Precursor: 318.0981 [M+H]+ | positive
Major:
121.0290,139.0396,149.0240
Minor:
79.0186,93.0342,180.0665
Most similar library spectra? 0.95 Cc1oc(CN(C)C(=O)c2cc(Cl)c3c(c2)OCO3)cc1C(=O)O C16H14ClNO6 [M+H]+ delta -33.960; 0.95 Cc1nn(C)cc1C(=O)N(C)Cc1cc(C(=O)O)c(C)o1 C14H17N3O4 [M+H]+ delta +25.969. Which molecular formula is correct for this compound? C16H15NO6. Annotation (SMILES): Cc1oc(CN(C)C(=O)c2cccc3c2OCO3)cc1C(=O)O. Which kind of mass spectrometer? Bruker timsTOF Pro 2. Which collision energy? 40 eV. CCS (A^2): 173.1.
